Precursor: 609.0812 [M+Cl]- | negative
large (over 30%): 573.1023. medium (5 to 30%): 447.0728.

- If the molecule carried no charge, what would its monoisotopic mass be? 574.1111
- Candidate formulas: C17H29F3N2O12S2 (+0.7 ppm), C24H19Cl2F3N10 (-0.9 ppm), C30H22O12 (+1.2 ppm), C22H23F5O12 (+1.4 ppm), C35H21F2O4P (-4.8 ppm); 446 CHNOPSFCl formulas within 5 ppm
- Top-ranked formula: C30H22O12
- Hydrogen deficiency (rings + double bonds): 20
- Class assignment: Phenylpropanoids and polyketides / 2-arylbenzofuran flavonoids
- Structure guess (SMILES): O=C1Oc2cc(O)c3c(c2C12c1c(O)cc(O)cc1OC2c1ccc(O)c(O)c1)OC(c1ccc(O)c(O)c1)C(O)C3
- Instrument: Orbitrap ID-X
- Energy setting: NCE 15
